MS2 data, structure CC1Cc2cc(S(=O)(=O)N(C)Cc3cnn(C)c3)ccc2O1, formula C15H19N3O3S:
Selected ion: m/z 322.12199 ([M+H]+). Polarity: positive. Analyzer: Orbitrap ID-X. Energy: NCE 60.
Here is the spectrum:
54.03394 / 6; 68.04947 / 8; 79.05426 / 26 <C6H7+>; 83.06043 / 10 <C4H7N2+>; 95.06043 / 100 <C5H7N2+>
96.06821 / 7 <C5H8N2+>; 97.07619 / 6 <C5H9N2+>; 103.05431 / 14 <C8H7+>; 105.06995 / 20 <C8H9+>; 110.07136 / 13 <C5H8N3+>
124.08704 / 95 <C6H10N3+>; 133.06499 / 13 <C9H9O+>; 149.05991 / 46; 151.07556 / 29; 161.07115 / 67
197.02705 / 6 <C9H9O3S+>
